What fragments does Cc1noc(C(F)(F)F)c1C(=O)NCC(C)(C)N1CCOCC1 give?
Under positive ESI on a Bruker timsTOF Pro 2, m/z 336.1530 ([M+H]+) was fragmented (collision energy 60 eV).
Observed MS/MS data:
- MAJOR, 30-100%: 128.015
- MODERATE, 5-30%: 88.076	134.022	178.012
